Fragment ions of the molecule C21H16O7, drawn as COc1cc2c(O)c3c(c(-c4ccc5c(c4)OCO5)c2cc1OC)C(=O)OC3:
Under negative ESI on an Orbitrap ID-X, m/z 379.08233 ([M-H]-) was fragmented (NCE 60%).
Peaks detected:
319.06024: 434 <C19H11O5-> | 305.04471: 114 <C18H9O5-> | 304.03668: 999 <C18H8O5-> | 291.06537: 224 <C18H11O4-> | 290.05753: 145 <C18H10O4-> | 289.04974: 521 <C18H9O4-> | 277.04962: 141 <C17H9O4-> | 276.04175: 316 <C17H8O4-> | 275.03406: 394 | 273.05478: 54 <C18H9O3-> | 262.06247: 69 <C17H10O3-> | 261.05463: 254 <C17H9O3-> | 260.04700: 137 <C17H8O3-> | 258.03125: 72 <C17H6O3-> | 249.09108: 63 <C17H13O2-> | 249.05482: 68 | 248.08324: 112 <C17H12O2-> | 247.03906: 250 | 233.05986: 56 | 219.04431: 72.
